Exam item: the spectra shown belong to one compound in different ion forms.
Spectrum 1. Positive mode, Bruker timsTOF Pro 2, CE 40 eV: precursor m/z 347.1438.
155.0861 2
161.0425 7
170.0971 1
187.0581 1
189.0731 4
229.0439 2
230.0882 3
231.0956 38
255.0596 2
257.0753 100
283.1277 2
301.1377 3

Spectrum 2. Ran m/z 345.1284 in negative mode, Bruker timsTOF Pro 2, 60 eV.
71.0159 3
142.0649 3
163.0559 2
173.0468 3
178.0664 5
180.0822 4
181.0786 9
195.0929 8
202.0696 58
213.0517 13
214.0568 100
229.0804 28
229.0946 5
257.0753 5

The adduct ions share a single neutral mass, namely 346.1365 from 347.1438 as [M+H]+, 346.1357 from 345.1284 as [M-H]-.
formula	C18H22N2O3S
fragments	from the [M-H]- precursor, 257.0753 C14H13N2OS-, 229.0804 C13H13N2S-, 202.0696 C12H12NS-
smiles	O=C(Nc1nc(-c2ccc3c(c2)CCC3)c(C)s1)C(C)(O)C(C)O
name	N-[4-(2,3-dihydro-1H-inden-5-yl)-5-methyl-1,3-thiazol-2-yl]-2,3-dihydroxy-2-methylbutanamide
